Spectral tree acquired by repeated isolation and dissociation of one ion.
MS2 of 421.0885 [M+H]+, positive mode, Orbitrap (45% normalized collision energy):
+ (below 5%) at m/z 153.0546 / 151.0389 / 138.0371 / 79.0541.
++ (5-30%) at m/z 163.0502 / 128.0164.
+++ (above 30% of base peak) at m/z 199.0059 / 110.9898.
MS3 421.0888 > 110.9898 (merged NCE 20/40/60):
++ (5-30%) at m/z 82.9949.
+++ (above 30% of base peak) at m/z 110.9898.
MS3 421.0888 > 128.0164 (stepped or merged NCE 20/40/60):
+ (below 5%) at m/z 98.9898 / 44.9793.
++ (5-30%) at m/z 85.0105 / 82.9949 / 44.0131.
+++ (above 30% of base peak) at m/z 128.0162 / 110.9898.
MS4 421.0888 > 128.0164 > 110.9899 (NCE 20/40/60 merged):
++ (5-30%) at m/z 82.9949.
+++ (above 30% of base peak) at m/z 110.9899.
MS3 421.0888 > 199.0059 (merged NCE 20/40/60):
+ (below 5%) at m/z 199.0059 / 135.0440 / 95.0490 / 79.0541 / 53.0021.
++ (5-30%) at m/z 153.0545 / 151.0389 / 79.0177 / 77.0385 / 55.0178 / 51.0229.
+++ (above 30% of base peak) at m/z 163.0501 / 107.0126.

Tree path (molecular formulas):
C19H21N2O5S2+ -(C14H18N2O4S)-> C5H3OS+
C19H21N2O5S2+ -(C14H15NO4S)-> C5H6NOS+ -(H3N)-> C5H3OS+
C19H21N2O5S2+ -(C11H14N2OS)-> C8H7O4S+
What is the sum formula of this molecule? C19H20N2O5S2
Annotation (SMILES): O=C(NC1CC2CC1CN2S(=O)(=O)c1ccc2c(c1)OCCO2)c1cccs1
